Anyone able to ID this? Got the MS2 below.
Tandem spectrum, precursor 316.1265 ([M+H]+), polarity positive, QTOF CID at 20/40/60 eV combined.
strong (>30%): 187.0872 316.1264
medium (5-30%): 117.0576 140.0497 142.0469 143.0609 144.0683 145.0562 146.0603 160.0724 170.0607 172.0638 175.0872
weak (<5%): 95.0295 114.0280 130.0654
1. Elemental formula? C17H15F2N3O
2. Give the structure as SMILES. COc1ccc(-c2n[nH]cc2CNc2cccc(F)c2F)cc1
3. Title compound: 2,3-difluoro-N-{[3-(4-methoxyphenyl)-1H-pyrazol-4-yl]methyl}aniline
